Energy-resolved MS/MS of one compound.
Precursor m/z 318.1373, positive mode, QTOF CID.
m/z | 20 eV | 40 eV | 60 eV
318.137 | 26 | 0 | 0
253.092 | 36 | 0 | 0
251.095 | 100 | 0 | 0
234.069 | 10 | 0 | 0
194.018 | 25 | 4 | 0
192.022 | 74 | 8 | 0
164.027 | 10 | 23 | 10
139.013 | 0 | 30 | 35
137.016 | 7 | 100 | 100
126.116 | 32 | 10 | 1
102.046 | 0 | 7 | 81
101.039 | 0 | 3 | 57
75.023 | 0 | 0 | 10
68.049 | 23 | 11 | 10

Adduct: [M+H]+
Formula: C17H20ClN3O
Smiles: Clc1cccc(-c2nc(CN(C3CC3)C3CCNC3)co2)c1
